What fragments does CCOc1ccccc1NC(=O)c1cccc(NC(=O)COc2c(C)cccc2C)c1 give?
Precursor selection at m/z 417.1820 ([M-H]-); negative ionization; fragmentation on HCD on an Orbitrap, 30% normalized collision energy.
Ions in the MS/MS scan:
m/z	rel_int	ion
121.0650	0.47	C8H9O-
134.0238	0.03	C7H4NO2-
256.0966	0.21
265.0969	0.05	C16H13N2O2-
266.0685	0.03	C15H10N2O3-
267.0761	0.03	C15H11N2O3-
295.1075	0.10	C17H15N2O3-
330.1368	0.02	C21H18N2O2-
331.1439	0.13	C21H19N2O2-
359.1749	1.00	C23H23N2O2-
417.1806	0.09	C25H25N2O4-
